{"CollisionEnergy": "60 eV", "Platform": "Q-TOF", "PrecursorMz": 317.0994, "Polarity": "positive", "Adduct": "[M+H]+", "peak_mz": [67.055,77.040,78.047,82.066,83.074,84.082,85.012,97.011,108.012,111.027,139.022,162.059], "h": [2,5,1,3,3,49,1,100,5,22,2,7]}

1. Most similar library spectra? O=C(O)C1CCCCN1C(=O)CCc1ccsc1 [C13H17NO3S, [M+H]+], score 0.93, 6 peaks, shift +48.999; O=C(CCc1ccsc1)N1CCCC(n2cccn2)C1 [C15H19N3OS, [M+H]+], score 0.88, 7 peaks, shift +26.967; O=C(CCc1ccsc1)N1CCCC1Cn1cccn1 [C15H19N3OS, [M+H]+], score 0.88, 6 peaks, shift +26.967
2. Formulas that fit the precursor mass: C12H20Cl2F2N2O (+0.2 ppm), C13H20N2O3S2 (+1.9 ppm), C13H20F4S2 (-6.7 ppm), C16H14ClFN4 (+9.6 ppm); 62 CHNOPSFCl formulas within 10 ppm
3. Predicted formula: C13H20N2O3S2
4. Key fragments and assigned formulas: 162.059 C6H12NO2S+, 111.027 C6H7S+, 108.012 C2H6NO2S+, 97.011 C5H5S+, 84.082 C5H10N+
5. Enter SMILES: CS(=O)(=O)N1CCCC1CNC(=O)CCc1ccsc1
